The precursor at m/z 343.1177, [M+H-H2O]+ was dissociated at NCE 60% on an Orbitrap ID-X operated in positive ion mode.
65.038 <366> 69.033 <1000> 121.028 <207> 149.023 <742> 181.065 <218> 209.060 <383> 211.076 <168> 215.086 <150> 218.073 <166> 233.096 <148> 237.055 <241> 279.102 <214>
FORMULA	C19H20O7
RDBE	10
CLASS	Benzenoids > Tetralins
SMILES	CC1CC(=O)C2C(O)(C1)CC(O)C13OC21C(=O)c1cccc(O)c1C3O
